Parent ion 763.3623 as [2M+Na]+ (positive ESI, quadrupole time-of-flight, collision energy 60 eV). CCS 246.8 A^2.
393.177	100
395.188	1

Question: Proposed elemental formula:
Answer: C19H25F3N2O2
Question: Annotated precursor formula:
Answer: C38H50F6N4NaO4+
